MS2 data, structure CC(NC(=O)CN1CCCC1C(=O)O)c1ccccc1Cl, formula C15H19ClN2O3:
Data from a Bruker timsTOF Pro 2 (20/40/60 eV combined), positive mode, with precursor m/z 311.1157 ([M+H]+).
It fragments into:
(82.065, 12) "C5H8N+"
(100.076, 46) "C5H10NO+"
(103.054, 23) "C8H7+"
(127.088, 11) "C6H11N2O+"
(128.071, 100) "C6H10NO2+"
(139.031, 40) "C8H8Cl+"
(265.111, 77) "C14H18ClN2O+"
(311.116, 38) "C15H20ClN2O3+"
CCS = 173.4
